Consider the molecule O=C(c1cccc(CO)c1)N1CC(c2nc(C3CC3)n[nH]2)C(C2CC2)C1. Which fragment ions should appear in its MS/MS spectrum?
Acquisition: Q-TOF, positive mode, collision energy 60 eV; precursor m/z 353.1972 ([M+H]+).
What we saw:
77.039 [4] = C6H5+ | 89.039 [100] = C7H5+ | 107.049 [19] = C7H7O+ | 135.045 [42] = C8H7O2+
